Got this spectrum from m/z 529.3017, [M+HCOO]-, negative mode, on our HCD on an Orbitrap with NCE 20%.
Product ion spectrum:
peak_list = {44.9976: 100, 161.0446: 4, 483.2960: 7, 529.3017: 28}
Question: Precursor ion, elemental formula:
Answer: C27H45O10-
Question: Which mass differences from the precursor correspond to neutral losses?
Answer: CH2O2 (formic acid from the adduct) to 483.2960
Question: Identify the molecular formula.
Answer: C26H44O8
Question: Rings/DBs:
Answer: 5
Question: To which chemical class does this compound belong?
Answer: Lipids and lipid-like molecules / Prenol lipids
Question: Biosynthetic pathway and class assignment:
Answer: Terpenoids > Diterpenoids
Question: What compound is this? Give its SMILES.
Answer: CC1(C(O)CO)C=C2CCC3C(C)(C)C(OC4OC(CO)C(O)C(O)C4O)CCC3(C)C2CC1
Question: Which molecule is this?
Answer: Darutoside
